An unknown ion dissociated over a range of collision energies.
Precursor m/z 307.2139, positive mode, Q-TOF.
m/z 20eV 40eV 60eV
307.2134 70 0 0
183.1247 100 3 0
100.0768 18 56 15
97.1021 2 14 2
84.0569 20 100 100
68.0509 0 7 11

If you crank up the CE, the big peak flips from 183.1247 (C8H15N4O+) to 84.0569 (C3H6N3+).
Question: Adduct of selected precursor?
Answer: [M+H]+
Question: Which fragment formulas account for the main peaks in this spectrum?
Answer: 183.1247 C8H15N4O+, 100.0768 C5H10NO+, 97.1021 C7H13+, 84.0569 C3H6N3+, 68.0509 C4H6N+
Question: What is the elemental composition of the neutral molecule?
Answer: C16H26N4O2
Question: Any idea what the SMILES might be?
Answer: C1(C(=O)N2CC(OC)CC2c2nncn2C)CCCCCC1
